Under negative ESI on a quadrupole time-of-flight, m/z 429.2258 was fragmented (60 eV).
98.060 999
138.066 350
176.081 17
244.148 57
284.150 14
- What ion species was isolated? [M+HCOO]-
- Which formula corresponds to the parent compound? C20H28N6O2
- Which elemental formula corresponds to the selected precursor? C21H29N6O4-
- Degree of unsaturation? 10
- 2D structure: c1(C)nn(C)cc1C(=O)N1CC(CNC(=O)C2(C)CC2)C(c2cncn2C)C1
